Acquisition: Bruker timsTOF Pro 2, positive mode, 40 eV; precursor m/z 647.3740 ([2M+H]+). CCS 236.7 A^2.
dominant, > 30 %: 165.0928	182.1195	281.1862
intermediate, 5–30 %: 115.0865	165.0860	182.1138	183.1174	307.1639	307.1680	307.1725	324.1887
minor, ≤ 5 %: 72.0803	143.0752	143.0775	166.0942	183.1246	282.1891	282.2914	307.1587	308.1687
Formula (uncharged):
C16H25N3O4
Any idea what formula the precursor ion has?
C32H51N6O8+
Which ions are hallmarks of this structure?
72.0803 = valine immonium
Compound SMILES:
COc1ccc(CCNC(=O)C(NC(N)=O)C(C)C)cc1OC
What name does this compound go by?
(2S)-2-(carbamoylamino)-N-[2-(3,4-dimethoxyphenyl)ethyl]-3-methylbutanamide
